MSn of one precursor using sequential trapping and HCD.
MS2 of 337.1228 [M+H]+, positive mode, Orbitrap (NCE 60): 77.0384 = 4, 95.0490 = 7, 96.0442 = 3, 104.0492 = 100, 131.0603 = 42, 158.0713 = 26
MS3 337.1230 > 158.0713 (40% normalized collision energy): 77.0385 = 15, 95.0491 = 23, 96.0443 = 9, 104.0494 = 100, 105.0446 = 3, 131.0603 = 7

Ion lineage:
C17H17N6S+ -(C8H9N3S)-> C9H8N3+
1. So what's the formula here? C17H16N6S
2. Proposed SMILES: CCc1cc2c(NCc3ccc(-n4cncn4)cc3)ncnc2s1
